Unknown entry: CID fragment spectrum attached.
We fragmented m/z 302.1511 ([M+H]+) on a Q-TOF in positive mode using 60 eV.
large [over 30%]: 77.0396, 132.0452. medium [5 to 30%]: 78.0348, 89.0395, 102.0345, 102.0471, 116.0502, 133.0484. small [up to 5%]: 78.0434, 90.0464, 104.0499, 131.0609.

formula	C16H19N3O3
smiles	COC(=O)C1CC1c1nc(-c2ccc(CN(C)C)cc2)no1
